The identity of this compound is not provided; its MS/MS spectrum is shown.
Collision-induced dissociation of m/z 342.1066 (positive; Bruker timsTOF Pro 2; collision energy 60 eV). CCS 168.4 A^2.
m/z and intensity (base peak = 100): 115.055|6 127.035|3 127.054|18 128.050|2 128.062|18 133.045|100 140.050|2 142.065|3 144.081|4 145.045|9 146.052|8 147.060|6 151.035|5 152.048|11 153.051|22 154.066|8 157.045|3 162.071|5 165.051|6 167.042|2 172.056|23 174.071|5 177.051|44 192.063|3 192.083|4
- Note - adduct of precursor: [M+H]+
- Proposed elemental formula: C15H14F3N3O3
- Which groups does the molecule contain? amide, alcohol, benzene ring, pyrrolidine, trifluoromethyl
- Structure, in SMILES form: n1oc(C)nc1C(=O)N1CC(O)CC1c1ccccc1C(F)(F)F
